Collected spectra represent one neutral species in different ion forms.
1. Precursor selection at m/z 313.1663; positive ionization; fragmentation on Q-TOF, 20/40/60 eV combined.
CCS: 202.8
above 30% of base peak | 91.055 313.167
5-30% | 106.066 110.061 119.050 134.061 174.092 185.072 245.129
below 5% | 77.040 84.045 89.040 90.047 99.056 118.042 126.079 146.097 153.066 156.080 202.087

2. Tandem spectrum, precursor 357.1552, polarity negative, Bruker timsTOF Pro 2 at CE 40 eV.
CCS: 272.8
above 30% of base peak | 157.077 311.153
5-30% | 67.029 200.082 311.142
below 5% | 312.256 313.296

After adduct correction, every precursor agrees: 312.1590 from 313.1663 as [M+H]+; 312.1570 from 357.1552 as [M+HCOO]-.
{"formula": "C17H20N4O2", "fragments": "from the [M+H]+ precursor, 245.129 C14H17N2O2+; 174.092 C11H12NO+; 134.061 C8H8NO+; 106.066 C7H8N+; 91.055 C7H7+", "name": "4-[(1H-imidazol-1-yl)methyl]-N-(2-methyl-6-oxopiperidin-3-yl)benzamide", "smiles": "CC1NC(=O)CCC1NC(=O)c1ccc(Cn2ccnc2)cc1"}
